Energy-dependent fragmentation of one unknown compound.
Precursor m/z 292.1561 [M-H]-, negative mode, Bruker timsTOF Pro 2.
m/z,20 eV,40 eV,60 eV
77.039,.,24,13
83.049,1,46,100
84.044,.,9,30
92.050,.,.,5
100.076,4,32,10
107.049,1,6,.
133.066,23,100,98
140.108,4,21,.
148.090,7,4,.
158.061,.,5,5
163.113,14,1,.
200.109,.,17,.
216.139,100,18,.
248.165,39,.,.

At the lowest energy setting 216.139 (C14H18NO-) is the base peak; at the highest, 83.049 (C5H7O-) is.
Question: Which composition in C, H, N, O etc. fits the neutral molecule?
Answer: C16H23NO4
Question: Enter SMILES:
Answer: c1(OC)ccccc1C(C)(C)NC(=O)C(C(=O)O)C(C)C
